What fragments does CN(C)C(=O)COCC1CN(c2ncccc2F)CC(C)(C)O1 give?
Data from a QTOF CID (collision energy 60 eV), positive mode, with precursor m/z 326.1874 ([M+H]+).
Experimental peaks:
96.0249 999 C5H3FN+
125.0514 677 C6H6FN2+
151.0671 537 C8H8FN2+
137.0517 275 C7H6FN2+
163.0670 273 C9H8FN2+
159.0922 206 C10H11N2+
131.0612 205
76.0187 154 C5H2N+
CCS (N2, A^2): 171.0
